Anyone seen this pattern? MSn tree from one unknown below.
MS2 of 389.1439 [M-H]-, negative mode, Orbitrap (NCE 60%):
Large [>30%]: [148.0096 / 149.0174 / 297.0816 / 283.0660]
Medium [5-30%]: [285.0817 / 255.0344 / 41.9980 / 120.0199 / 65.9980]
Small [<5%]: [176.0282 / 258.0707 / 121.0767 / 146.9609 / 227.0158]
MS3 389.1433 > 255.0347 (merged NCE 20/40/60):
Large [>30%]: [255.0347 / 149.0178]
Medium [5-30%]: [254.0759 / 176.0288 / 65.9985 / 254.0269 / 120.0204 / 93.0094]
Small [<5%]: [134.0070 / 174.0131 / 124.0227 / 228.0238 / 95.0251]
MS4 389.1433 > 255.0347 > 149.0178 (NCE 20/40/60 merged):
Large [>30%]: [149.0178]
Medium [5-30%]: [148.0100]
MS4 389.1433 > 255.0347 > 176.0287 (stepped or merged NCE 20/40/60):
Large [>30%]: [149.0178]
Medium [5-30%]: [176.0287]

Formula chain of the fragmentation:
C22H21N4OS- -(C10H14)-> C12H7N4OS-
formula: C22H22N4OS
smiles: CCCc1[nH]n(-c2nc3ccccc3s2)c(=O)c1C=NCCc1ccccc1
